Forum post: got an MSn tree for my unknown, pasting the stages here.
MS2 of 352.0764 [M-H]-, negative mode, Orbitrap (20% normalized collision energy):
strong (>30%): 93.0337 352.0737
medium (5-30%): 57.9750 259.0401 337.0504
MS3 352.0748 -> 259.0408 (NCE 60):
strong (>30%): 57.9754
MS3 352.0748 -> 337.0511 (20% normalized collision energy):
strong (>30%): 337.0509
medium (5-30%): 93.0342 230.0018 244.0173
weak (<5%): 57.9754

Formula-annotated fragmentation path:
C18H14N3O3S- -(CH3)-> C17H11N3O3S-
FORMULA: C18H15N3O3S
SMILES: COc1ccc(O)c(-c2csc3nc(COc4ccccc4)nn23)c1
